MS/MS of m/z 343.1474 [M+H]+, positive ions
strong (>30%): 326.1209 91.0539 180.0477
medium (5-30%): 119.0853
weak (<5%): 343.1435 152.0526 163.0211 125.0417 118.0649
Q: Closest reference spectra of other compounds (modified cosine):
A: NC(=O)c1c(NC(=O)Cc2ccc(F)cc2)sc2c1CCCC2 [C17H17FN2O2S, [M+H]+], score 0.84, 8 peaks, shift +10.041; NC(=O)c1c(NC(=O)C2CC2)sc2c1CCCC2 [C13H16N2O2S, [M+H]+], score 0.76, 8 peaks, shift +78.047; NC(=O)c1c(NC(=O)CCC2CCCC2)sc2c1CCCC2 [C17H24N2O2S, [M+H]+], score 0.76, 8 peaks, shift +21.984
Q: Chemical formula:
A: C19H22N2O2S
Q: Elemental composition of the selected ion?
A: C19H23N2O2S+
Q: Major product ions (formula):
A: 326.1209 C19H20NO2S+; 180.0477 C9H10NOS+; 119.0853 C9H11+; 91.0539 C7H7+
Q: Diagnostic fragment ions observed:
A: 91.0539 = benzyl/tropylium
Q: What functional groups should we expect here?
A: amide, benzene ring, thiophene
Q: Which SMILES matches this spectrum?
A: N(C(=O)C(CC)c1ccccc1)c1sc2c(c1C(N)=O)CCCC2
Q: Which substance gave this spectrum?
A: 2-[(2-phenylbutanoyl)amino]-4,5,6,7-tetrahydro-1-benzothiophene-3-carboxamide
Q: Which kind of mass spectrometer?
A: Orbitrap ID-X
Q: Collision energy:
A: stepped or merged NCE 15/20/60
